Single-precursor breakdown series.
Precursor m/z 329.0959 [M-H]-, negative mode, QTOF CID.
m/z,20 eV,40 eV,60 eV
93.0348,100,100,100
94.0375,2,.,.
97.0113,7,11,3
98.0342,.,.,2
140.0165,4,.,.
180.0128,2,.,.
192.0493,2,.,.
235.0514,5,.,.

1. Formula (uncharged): C17H18N2O3S
2. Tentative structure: Cc1ccc(C(=O)NCC(=O)N2CC(Oc3ccccc3)C2)s1
